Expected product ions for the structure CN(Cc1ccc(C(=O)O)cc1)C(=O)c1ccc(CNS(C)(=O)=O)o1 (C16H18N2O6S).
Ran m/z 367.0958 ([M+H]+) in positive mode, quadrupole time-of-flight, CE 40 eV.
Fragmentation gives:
strong (>30%): 81.034 [C5H5O+] 107.049 [C7H7O+] 135.044 [C8H7O2+]
medium (5-30%): 122.024 [C6H4NO2+] 146.060 [C9H8NO+] 201.055 215.071
weak (<5%): 77.039 [C6H5+] 149.024 197.060 [C13H9O2+] 202.017 [C7H8NO4S+] 215.049 242.081 [C14H12NO3+] 260.092 [C14H14NO4+] 278.048 292.064 [C14H14NO4S+]
CCS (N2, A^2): 185.8
